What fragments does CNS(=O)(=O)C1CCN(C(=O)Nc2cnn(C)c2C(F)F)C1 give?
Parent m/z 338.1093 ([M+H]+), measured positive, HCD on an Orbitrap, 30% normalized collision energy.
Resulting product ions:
High [above 30% of base peak]: 154.041 [C6H5FN3O+]	203.093 [C10H11N4O+]	298.097 [C11H16N5O3S+]
Mid [5-30%]: 70.065 [C4H8N+]	84.081	127.087	223.099 [C10H12FN4O+]	318.103 [C11H17FN5O3S+]
